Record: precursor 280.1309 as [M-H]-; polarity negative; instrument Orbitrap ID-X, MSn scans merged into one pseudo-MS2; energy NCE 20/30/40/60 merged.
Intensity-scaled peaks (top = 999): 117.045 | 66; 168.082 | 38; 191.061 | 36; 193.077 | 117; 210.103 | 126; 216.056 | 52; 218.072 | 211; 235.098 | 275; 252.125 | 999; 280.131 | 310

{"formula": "C14H15N7", "precursor_ion": "C14H14N7-", "fragments": "252.125 C14H14N5-; 235.098 C14H11N4-; 117.045 C7H5N2-", "neutral_losses": "N2 (nitrogen) to 252.125", "class": "Benzenoids > Benzene and substituted derivatives > Phenylhydrazines", "smiles": "N=C(N)c1ccc(N=NNc2ccc(C(=N)N)cc2)cc1", "name": "Diminazene"}
